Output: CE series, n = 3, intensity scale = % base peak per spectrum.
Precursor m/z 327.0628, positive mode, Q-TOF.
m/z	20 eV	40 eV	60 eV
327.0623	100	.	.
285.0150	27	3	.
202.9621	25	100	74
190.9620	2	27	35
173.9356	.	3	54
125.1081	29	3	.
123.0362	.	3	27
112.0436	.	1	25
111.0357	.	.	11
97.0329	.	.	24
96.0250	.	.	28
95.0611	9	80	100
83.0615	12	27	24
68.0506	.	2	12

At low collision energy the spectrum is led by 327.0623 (C13H17BrFN4+); at high energy, 95.0611 (C5H7N2+) takes over.
Question: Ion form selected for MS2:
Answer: [M+H]+
Question: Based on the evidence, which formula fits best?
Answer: C13H16BrFN4
Question: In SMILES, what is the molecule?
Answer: c1c(F)cnc(NCc2cn(C(C)C)nc2C)c1Br
Question: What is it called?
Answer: 3-bromo-5-fluoro-N-{[3-methyl-1-(propan-2-yl)-1H-pyrazol-4-yl]methyl}pyridin-2-amine
